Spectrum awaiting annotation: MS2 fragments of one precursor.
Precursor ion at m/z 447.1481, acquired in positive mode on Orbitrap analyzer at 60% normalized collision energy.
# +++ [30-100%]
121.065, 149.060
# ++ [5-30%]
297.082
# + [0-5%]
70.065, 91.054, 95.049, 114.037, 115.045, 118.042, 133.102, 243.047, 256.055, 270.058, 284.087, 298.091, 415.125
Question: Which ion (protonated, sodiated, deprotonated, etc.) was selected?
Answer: [M+H]+
Question: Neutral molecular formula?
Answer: C24H22N4O3S
Question: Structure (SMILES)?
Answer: c1(-c2ccccc2)nn(Cc2ccc(C(=O)OC)cc2)c(=O)c2nc(N3CCCC3)sc12
